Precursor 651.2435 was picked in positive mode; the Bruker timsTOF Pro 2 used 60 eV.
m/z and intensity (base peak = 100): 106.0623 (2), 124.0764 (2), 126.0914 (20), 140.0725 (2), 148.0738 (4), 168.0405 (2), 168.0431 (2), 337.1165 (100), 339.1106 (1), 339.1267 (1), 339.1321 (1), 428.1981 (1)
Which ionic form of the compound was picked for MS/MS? [2M+Na]+
Assign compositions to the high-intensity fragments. 337.1165 C17H18N2NaO4+; 148.0738 C7H11NNaO+; 126.0914 C7H12NO+
Based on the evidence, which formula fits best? C17H18N2O4
Double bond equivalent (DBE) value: 10
Compound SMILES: O=C(O)CC1CCCN(C(=O)c2cc(-c3ccccc3)on2)C1
